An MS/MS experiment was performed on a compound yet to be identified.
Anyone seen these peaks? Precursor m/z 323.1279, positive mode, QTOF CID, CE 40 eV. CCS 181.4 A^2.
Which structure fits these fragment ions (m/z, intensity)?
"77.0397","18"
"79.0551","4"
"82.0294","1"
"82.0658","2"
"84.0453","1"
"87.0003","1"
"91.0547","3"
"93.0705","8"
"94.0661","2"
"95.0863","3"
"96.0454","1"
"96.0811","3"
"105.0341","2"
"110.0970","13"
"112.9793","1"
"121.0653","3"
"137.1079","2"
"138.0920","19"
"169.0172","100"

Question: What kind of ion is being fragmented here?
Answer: [M+H]+
Question: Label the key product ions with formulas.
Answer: 169.0172 C7H6ClN2O+; 138.0920 C8H12NO+; 110.0970 C7H12N+; 93.0705 C7H9+; 77.0397 C6H5+
Question: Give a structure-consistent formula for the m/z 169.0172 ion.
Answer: C7H6ClN2O+
Question: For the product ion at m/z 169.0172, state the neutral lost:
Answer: C8H14N2O
Question: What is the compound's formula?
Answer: C15H19ClN4O2
Question: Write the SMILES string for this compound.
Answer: C1(C2CC2)NC(=O)CCC1NC(=O)c1[nH]nc(C2CC2)c1Cl
